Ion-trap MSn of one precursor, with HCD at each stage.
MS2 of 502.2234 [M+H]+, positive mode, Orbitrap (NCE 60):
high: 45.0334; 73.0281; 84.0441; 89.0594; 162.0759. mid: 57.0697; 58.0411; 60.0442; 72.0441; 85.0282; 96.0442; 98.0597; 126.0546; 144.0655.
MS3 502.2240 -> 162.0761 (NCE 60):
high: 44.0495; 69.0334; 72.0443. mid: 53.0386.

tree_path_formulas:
C18H36N3O13+ -(C12H24N2O9)-> C6H12NO4+
formula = C18H35N3O13
smiles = NC1C(OC2C(CO)OC(OC3C(CO)OC(O)C(N)C3O)C(N)C2O)OC(CO)C(O)C1O
name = D-Glucosaminide
reported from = Mycosphaerella pinodes
